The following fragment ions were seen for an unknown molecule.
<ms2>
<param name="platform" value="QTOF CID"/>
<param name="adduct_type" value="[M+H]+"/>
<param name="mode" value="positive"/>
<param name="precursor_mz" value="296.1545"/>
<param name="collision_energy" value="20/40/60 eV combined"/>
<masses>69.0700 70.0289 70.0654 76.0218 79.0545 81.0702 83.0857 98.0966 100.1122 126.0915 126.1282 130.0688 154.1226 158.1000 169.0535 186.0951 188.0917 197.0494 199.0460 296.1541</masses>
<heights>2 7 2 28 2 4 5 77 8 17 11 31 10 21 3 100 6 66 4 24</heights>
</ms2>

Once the [M+H]+ adduct is accounted for, M = 296.1545 - 1.0073 = 295.1472 Da.
How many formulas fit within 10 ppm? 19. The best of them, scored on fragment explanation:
C13H21N5OS +1.8 ppm, 97%
C10H22FN5O2S -2.0 ppm, 80%
C12H25NO5S +6.4 ppm, 82%
C10H25N5OS2 -9.6 ppm, 80%
The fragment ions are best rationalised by C13H21N5OS (delta +1.8 ppm, RDBE 6).
Main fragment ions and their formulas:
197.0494 C7H9N4OS+, loss of C6H13N
186.0951 C9H16NOS+, loss of C4H6N4
158.1000 C8H16NS+, loss of C5H6N4O
154.1226 C9H16NO+, loss of C4H6N4S
130.0688 C6H12NS+, loss of C7H10N4O
126.1282 C8H16N+, loss of C5H6N4OS
126.0915 C7H12NO+, loss of C6H10N4S
98.0966 C6H12N+, loss of C7H10N4OS
76.0218 C2H6NS+, loss of C11H16N4O
Each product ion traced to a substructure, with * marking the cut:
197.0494 *C(=O)C(C)Sc1nnnn1CC=C
186.0951 *SC(C)C(=O)N1CCCCCC1
154.1226 *C(C)C(=O)N1CCCCCC1
126.0915 *C(=O)N1CCCCCC1
Correct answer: C=CCn1nnnc1SC(C)C(=O)N1CCCCCC1 with formula C13H21N5OS
